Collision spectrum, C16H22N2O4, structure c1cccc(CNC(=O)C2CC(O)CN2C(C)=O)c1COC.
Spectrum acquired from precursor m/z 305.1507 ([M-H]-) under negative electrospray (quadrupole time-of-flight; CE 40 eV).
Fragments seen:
strong (>30%): 129.0671 [C5H9N2O2-] 263.1400 [C14H19N2O3-]
medium (5-30%): 84.0470 [C4H6NO-] 91.0581 111.0566 [C5H7N2O-] 116.0501 [C8H6N-] 118.0676 [C8H8N-] 146.0594 174.0912 [C11H12NO-] 245.1305 [C14H17N2O2-]
weak (<5%): 85.0399 [C3H5N2O-] 110.0617 [C6H8NO-] 148.0745 172.0785 [C11H10NO-] 195.0669
CCS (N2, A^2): 172.8
